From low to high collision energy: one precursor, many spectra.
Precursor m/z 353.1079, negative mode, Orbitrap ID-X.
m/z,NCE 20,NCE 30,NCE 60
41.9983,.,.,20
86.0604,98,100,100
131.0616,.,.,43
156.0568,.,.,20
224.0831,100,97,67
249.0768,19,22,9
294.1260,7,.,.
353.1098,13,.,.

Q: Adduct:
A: [M-H]-
Q: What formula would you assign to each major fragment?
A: 224.0831 C13H10N3O-, 41.9983 CNO-
Q: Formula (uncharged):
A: C18H18N4O2S
Q: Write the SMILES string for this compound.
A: Cc1cc(-c2nc3ncccc3o2)ccc1NC(=S)NC(=O)C(C)C
